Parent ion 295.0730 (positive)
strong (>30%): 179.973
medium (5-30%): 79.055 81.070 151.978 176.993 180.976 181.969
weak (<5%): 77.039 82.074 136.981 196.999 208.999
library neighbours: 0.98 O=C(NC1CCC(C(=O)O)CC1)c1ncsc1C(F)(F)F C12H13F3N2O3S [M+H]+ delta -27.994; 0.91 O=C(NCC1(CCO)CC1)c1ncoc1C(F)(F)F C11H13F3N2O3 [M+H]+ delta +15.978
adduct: [M+H]+
neutral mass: 294.0650
candidate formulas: C11H13F3N2O2S (+2.5 ppm), C13H11F5O2 (-7.5 ppm), C6H16F2N4O3S2 (+8.6 ppm); 54 CHNOPSFCl formulas within 10 ppm
formula: C11H13F3N2O2S
smiles: O=C(NCC1CCCCO1)c1ncsc1C(F)(F)F
instrument: Bruker timsTOF Pro 2
collision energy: 40 eV
ccs: 155.8
